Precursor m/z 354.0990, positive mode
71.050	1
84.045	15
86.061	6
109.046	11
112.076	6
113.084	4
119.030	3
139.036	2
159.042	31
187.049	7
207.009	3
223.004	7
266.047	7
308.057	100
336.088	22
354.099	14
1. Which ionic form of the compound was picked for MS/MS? [M+H]+
2. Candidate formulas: C12H21ClFN5S2 (+1.8 ppm), C14H18F3NO4S (+2.4 ppm), C11H20Cl2F3N3O2 (+9.2 ppm); 98 CHNOPSFCl formulas within 10 ppm
3. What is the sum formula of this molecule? C14H18F3NO4S
4. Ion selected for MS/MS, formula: C14H19F3NO4S+
5. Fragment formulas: 336.088 C14H17F3NO3S+, 308.057 C12H13F3NO3S+, 266.047 C12H12NO4S+, 159.042 C8H6F3+, 84.045 C4H6NO+
6. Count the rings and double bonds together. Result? 5
7. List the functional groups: alcohol, sulfonamide, benzene ring, morpholine, trifluoromethyl
8. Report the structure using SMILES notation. c1c(S(=O)(=O)N2CCOCC2CCO)ccc(C)c1C(F)(F)F
9. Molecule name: 2-{4-[4-methyl-3-(trifluoromethyl)benzenesulfonyl]morpholin-3-yl}ethan-1-ol
10. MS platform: Bruker timsTOF Pro 2
11. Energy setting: stepped 20/40/60 eV
12. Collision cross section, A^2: 169.0
